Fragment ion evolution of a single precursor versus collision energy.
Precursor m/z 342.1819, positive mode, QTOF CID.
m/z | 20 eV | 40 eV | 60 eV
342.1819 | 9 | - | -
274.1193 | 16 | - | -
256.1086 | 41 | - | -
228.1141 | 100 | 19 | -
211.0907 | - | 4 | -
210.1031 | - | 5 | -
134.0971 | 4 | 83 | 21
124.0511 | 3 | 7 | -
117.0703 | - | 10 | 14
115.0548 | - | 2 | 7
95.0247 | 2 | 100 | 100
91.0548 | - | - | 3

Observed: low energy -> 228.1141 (C13H14N3O+) base peak; high energy -> 95.0247 (C4H3N2O+) base peak.
Adduct: [M+H]+
Fragments: 274.1193 C14H16N3O3+, 256.1086 C14H14N3O2+, 228.1141 C13H14N3O+, 134.0971 C9H12N+, 117.0703 C9H9+, 95.0247 C4H3N2O+
Formula: C19H23N3O3
Smiles: CC(CNC(=O)c1ccnn1C1CCCC1)(C(=O)O)c1ccccc1
